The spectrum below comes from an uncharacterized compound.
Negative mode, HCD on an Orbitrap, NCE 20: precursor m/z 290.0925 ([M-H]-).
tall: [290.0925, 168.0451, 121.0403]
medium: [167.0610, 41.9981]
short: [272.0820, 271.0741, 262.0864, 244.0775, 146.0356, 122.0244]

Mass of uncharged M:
291.1008
Precursor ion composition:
C17H12N3O2-
Fragmentation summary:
272.0820 C17H10N3O-, 168.0451 C11H6NO-, 167.0610 C11H7N2-, 121.0403 C6H5N2O-, 41.9981 CNO-
Note: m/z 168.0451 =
C11H6NO-
What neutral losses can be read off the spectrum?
H2O (water) to 272.0820
Diagnostic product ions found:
41.9981 = cyanate
From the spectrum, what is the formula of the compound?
C17H13N3O2
Give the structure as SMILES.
O=C(NN=Cc1c(O)ccc2ccccc12)c1ccncc1
